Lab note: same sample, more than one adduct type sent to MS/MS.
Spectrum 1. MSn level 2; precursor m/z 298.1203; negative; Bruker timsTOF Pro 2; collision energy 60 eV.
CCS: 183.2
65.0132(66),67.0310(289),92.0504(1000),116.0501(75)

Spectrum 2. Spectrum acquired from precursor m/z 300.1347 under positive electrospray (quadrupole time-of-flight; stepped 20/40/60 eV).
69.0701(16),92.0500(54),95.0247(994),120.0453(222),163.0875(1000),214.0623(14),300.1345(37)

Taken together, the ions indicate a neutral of 299.1276 from 298.1203 as [M-H]-; 299.1274 from 300.1347 as [M+H]+.
Formula: C16H17N3O3
Fragments: from the [M+H]+ precursor, 163.0875 C9H11N2O+; 120.0453 C7H6NO+; 95.0247 C4H3N2O+; 92.0500 C6H6N+
Smiles: O=C(O)c1cccc(NC(=O)c2ccn(C3CCCC3)n2)c1
